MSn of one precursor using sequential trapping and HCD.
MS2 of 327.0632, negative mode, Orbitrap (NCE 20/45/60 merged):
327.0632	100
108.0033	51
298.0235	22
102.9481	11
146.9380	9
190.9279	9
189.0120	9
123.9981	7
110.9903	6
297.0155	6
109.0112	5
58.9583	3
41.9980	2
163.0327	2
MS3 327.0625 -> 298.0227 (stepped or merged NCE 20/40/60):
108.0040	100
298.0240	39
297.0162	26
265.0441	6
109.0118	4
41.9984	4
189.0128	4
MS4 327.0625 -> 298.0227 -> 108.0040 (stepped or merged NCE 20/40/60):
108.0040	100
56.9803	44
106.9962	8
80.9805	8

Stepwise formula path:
C17H15N2OS2- -(C2H5)-> C15H10N2OS2- -(C9H6N2OS)-> C6H4S-
ADDUCT	[M-H]-
FORMULA	C17H16N2OS2
SMILES	CCSc1cccc(C(=O)Nc2ccc3nc(C)sc3c2)c1
